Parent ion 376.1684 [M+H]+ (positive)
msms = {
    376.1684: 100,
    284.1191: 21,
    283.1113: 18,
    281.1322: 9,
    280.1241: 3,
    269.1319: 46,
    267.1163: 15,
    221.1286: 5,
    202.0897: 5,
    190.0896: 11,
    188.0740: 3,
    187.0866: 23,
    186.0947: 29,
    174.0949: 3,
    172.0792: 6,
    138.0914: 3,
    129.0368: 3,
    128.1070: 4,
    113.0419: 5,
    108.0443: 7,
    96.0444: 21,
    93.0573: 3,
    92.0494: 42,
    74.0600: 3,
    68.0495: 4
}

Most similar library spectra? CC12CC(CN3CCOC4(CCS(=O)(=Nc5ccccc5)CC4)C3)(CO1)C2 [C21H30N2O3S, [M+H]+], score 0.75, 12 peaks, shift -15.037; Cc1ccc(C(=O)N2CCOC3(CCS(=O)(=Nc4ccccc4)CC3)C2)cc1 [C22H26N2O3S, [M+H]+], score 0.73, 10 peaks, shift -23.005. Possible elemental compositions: C14H32Cl2N3O2P (+0.5 ppm), C19H25N3O3S (-1.4 ppm), C19H22F5NO (-2.8 ppm), C11H24ClF2N7O3 (+3.7 ppm); 42 CHNOPSFCl formulas within 5 ppm. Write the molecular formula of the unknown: C19H25N3O3S. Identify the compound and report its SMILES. Cc1nocc1CN1CCOC2(CCS(=O)(=Nc3ccccc3)CC2)C1. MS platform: Orbitrap ID-X. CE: NCE 20%.
